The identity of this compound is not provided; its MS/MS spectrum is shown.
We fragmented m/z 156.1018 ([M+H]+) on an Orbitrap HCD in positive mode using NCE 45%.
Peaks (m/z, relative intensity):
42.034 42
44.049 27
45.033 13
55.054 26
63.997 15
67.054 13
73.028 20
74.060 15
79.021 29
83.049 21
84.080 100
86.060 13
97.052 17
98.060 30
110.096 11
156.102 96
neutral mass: 155.0946
precursor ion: C8H14NO2+
formula: C8H13NO2
name: Scopine
smiles: O1C2C1C1CC(O)CC2N1C
reported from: Datura stramonium, Anthocercis myosotidea
